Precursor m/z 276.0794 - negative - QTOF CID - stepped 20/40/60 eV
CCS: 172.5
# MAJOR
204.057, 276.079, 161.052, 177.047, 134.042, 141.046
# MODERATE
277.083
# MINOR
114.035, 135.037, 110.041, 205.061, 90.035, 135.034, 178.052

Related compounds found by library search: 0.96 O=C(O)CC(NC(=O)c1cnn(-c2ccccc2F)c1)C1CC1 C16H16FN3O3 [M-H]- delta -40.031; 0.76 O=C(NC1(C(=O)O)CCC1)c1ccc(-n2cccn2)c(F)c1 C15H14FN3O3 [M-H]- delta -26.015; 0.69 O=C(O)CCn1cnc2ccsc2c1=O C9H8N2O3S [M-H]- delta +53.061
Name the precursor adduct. [M-H]-
Monoisotopic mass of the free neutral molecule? 277.0863
Which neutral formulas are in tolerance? C13H12FN3O3 (+1.5 ppm), C9H11N9S (+3.1 ppm), C13H12F5N (-8.4 ppm); 33 CHNOPSFCl formulas within 10 ppm
Assigned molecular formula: C13H12FN3O3
Molecular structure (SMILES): O=C(O)CCNC(=O)c1cnn(-c2ccccc2F)c1
